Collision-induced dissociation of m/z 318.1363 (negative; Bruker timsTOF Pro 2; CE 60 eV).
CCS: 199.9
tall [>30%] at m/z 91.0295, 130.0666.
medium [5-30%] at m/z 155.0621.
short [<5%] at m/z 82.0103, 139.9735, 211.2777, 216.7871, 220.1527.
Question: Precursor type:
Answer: [M-H]-
Question: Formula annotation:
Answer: C18H17N5O
Question: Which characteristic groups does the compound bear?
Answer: amide, benzene ring, pyridine, indole
Question: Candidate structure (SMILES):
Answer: Cc1ccc2cc(C(=O)NCCc3nnc4ccccn34)[nH]c2c1
Question: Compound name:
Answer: 6-methyl-N-(2-{[1,2,4]triazolo[4,3-a]pyridin-3-yl}ethyl)-1H-indole-2-carboxamide
